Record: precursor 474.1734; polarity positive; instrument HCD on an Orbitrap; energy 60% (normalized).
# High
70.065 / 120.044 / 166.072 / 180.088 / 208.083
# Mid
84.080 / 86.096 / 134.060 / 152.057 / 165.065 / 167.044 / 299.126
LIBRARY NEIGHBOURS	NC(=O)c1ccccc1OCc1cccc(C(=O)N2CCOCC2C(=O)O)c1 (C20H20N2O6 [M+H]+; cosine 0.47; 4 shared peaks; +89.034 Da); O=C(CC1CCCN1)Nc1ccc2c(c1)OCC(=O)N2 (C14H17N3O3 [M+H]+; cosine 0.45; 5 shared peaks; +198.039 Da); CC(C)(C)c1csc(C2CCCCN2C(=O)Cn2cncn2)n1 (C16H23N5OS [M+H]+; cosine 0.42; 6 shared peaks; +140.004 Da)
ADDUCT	[M+H]+
FORMULA	C20H23N7O7
FRAGMENTS	208.083 C8H10N5O2+; 180.088 C7H10N5O+; 166.072 C6H8N5O+; 134.060 C8H8NO+; 120.044 C7H6NO+
NP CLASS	Alkaloids > Pseudoalkaloids > pteridine alkaloids
NAME	Calcium levofolinate
SMILES	c1cc(NCC2CNc3[nH]c(N)nc(=O)c3N2C=O)ccc1C(=O)NC(CCC(=O)O)C(=O)O
MAIN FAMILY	Hominidae
